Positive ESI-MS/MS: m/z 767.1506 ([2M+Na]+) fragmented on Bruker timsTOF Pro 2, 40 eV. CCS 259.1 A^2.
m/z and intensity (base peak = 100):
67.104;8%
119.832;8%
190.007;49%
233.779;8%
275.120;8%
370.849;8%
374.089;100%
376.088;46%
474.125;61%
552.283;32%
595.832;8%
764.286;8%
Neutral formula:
C18H17ClN4OS
Groups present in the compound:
amide, benzene ring, pyridine, piperazine, thiazole, aryl chloride
Any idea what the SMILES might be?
Cc1csc(N2CCN(C(=O)c3ccc(Cl)c4cccnc34)CC2)n1
